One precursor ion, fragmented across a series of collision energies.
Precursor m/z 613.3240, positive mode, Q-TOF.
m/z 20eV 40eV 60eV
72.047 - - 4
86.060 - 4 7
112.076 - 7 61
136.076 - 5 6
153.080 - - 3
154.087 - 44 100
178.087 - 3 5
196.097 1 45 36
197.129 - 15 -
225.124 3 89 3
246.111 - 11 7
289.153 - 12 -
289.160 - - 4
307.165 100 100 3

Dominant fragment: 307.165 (C16H23N2O4+) at low energy, 154.087 (C8H12NO2+) at high energy.
Q: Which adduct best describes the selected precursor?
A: [2M+H]+
Q: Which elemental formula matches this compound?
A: C16H22N2O4
Q: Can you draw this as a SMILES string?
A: O=C1CCCCC(CC(=O)N2CCOC(c3ccco3)C2)N1
